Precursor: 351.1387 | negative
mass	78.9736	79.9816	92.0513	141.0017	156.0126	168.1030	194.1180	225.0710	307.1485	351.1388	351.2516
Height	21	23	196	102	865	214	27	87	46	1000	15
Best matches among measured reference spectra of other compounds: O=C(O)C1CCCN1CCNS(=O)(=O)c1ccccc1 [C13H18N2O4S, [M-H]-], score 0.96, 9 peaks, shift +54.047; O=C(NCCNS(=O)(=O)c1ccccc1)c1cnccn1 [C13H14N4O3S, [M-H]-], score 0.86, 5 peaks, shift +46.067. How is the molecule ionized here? [M-H]-. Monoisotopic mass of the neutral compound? 352.1457. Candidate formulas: C17H24N2O4S (+0.8 ppm), C20H23F3S (-3.6 ppm), C23H19F3 (+5.9 ppm); 67 CHNOPSFCl formulas within 10 ppm. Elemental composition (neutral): C17H24N2O4S. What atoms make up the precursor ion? C17H23N2O4S-. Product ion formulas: 225.0710 C10H13N2O2S-, 168.1030 C9H14NO2-, 156.0126 C6H6NO2S-, 141.0017 C6H5O2S-, 92.0513 C6H6N-. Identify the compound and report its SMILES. O=C(O)C1CC2CCCCC2N1CCNS(=O)(=O)c1ccccc1. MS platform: Bruker timsTOF Pro 2. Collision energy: 20/40/60 eV combined. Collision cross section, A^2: 179.6.
